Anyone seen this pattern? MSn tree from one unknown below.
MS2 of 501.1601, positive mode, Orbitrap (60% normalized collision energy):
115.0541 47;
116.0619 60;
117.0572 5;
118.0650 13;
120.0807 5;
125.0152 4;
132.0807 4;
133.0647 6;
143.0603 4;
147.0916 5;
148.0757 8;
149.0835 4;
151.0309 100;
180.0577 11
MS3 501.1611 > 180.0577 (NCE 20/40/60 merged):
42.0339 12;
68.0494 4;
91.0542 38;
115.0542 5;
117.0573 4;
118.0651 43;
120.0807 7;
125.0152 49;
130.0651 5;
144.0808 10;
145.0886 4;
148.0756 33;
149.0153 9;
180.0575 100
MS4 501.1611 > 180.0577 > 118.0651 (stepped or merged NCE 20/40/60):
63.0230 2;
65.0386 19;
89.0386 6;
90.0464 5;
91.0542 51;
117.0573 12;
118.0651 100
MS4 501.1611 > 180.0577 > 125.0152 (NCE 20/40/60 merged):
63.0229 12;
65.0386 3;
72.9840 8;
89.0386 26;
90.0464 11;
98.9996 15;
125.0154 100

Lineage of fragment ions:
C26H30ClN2O4S+ -(C16H19NO4S)-> C10H11ClN+ -(C2H3Cl)-> C8H8N+
C26H30ClN2O4S+ -(C16H19NO4S)-> C10H11ClN+ -(C3H5N)-> C7H6Cl+
adduct	[M+H]+
formula	C26H29ClN2O4S
class	Sulfanilides
smiles	COc1ccc(S(=O)(=O)N(CCO)c2ccccc2CN(C)CC=Cc2ccc(Cl)cc2)cc1
name	kn-93
